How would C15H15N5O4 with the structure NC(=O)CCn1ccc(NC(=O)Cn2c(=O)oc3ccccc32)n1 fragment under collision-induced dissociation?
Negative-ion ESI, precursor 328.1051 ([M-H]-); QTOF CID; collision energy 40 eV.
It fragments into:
pic 179.0570 / 10 = C7H7N4O2-
pic 134.0239 / 32 = C7H4NO2-
pic 134.0191 / 9
pic 132.0464 / 33 = C8H6NO-
pic 132.0421 / 22
pic 120.0512 / 7
pic 120.0447 / 36 = C7H6NO-
pic 118.0292 / 21 = C7H4NO-
pic 108.0200 / 100 = C4H2N3O-
pic 106.0400 / 8 = C5H4N3-
pic 93.0338 / 13
Ion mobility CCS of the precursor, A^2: 195.0
